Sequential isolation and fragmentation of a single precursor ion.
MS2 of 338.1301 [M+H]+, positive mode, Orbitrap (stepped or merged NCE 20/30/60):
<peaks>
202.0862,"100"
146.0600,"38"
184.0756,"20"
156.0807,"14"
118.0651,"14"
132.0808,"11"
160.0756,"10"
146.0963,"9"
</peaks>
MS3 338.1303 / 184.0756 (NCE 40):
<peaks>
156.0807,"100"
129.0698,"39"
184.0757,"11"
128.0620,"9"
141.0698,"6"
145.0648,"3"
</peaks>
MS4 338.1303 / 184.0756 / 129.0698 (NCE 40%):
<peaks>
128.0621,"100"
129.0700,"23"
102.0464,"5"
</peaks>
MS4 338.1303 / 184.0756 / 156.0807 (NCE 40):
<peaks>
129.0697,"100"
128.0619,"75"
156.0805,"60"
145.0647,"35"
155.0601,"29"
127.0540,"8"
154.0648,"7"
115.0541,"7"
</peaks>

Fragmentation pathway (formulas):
C19H17FN3O2+, minus C7H7FN2O gives C12H10NO+, minus C2HNO gives C10H9+
C19H17FN3O2+, minus C7H7FN2O gives C12H10NO+, minus CO gives C11H10N+
formula: C19H16FN3O2
smiles: O=C1Cc2cc(CCCc3nc(-c4ccc(F)cc4)no3)ccc2N1
